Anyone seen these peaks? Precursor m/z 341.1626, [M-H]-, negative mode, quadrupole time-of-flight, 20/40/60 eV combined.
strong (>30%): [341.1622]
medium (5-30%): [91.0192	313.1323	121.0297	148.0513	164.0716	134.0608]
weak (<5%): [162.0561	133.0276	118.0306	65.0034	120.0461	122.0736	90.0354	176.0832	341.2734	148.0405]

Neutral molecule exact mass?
342.1692
Precursor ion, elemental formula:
C18H21N4O3-
Main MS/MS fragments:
313.1323 C16H17N4O3-, 121.0297 C7H5O2-, 91.0192 C6H3O-
Annotate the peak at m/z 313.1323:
C16H17N4O3-
Identify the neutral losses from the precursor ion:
C2H4 (ethylene) to 313.1323
MolecularFormula:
C18H22N4O3
Hydrogen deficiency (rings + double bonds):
10
Which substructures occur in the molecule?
urea; benzene ring; pyrazole
Structure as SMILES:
CN(Cc1ccc2c(c1)OCO2)C(=O)Nc1cc(C2CCC2)nn1C
